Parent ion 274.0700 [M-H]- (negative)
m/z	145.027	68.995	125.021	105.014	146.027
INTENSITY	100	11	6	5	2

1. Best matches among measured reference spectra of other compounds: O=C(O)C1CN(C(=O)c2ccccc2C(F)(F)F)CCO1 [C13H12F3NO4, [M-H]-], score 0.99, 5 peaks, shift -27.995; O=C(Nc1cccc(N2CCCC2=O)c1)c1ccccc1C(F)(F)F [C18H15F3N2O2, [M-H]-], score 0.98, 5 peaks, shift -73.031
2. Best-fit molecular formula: C12H12F3NO3
3. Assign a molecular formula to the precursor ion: C12H11F3NO3-
4. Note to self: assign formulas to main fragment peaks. 145.027 C7H4F3-; 125.021 C7H3F2-; 68.995 CF3-
5. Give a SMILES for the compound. c1ccc(C(F)(F)F)c(C(=O)N(C)CCC(=O)O)c1
6. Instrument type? Bruker timsTOF Pro 2
7. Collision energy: 60 eV
8. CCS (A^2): 157.6
